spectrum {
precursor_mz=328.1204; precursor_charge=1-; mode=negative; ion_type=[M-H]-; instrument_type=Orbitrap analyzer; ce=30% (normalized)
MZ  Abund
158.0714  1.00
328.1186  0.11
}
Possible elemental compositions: C19H15N5O (0.0 ppm), C13H20ClF4N3 (-1.6 ppm), C16H24FNOS2 (-2.0 ppm), C9H24N5O4PS (-3.0 ppm); 23 CHNOPSFCl formulas within 5 ppm. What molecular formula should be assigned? C19H15N5O. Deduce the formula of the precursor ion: C19H14N5O-. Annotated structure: O=C(Nc1cccc2ncccc12)c1ccc2nc(C3CC3)cn2n1.
